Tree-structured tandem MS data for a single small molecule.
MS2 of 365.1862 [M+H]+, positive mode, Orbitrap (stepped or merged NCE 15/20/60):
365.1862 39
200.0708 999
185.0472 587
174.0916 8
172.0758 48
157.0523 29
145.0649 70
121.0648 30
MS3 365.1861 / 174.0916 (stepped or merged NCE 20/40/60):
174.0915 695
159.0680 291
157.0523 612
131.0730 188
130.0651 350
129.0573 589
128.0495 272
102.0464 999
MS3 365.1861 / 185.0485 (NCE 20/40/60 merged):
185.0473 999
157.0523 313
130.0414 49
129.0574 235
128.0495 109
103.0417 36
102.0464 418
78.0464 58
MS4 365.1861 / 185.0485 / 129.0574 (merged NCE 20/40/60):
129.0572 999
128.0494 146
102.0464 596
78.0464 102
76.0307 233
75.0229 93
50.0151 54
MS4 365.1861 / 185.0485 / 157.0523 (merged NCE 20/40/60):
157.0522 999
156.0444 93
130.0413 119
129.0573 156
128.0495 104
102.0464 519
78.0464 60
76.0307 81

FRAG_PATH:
C22H25N2O3+, minus C11H13NO2 gives C11H12NO+
C22H25N2O3+, minus C11H18NO gives C11H7NO2+, minus C2O2 gives C9H7N+
C22H25N2O3+, minus C11H18NO gives C11H7NO2+, minus CO gives C10H7NO+
1. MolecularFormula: C22H24N2O3
2. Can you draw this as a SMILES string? CCOc1ccccc1CCNC(=O)C=Cc1c[nH]c2c(OC)cccc12
